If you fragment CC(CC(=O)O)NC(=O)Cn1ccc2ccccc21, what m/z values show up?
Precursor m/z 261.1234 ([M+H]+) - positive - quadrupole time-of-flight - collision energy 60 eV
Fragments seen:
HIGH (above 30% of base peak)	77.0391 [C6H5+] 103.0547 130.0659 [C9H8N+]
MID (5-30%)	128.0502 [C9H6N+]
LOW (below 5%)	102.0476 117.0564
CCS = 160.2
